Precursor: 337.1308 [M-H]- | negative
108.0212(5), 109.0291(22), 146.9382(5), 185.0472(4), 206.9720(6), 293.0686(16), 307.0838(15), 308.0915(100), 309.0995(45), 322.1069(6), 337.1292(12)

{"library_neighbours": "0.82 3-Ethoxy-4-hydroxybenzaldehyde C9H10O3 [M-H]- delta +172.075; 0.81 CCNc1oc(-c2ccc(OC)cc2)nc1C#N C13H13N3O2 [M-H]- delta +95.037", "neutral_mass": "338.1379", "formula": "C18H18N4O3", "precursor_ion": "C18H17N4O3-", "fragments": "322.1069 C17H14N4O3-; 309.0995 C16H13N4O3-; 308.0915 C16H12N4O3-; 307.0838 C16H11N4O3-; 293.0686 C15H9N4O3-", "smiles": "c1(-c2cccc(NC(=O)c3ccc(OCC)c(OC)c3)c2)ncn[nH]1", "instrument": "Orbitrap ID-X", "collision_energy": "NCE 30"}
